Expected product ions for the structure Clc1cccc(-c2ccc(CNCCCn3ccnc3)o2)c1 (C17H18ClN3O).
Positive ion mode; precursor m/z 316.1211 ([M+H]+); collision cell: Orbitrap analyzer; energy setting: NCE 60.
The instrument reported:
128.062:18[C10H8+] 145.065:5[C10H9O+] 155.061:6 163.031:4[C10H8Cl+] 191.026:100[C11H8ClO+]
